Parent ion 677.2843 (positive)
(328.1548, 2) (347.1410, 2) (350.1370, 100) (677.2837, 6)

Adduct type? [2M+Na]+
State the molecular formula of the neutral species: C19H21NO4
Instrument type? Bruker timsTOF Pro 2
CE: stepped 20/40/60 eV
CCS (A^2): 249.3
